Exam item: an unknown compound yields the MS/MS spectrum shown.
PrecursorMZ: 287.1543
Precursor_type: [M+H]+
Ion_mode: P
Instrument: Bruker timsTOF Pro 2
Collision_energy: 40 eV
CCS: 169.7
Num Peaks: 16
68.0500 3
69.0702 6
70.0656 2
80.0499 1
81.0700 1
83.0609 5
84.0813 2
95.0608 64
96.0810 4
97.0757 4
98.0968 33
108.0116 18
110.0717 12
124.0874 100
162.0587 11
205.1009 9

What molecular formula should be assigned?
C12H22N4O2S
Groups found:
sulfonamide, piperidine, pyrazole
Connectivity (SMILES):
CC1CCCN(S(=O)(=O)N(C)Cc2cnn(C)c2)C1
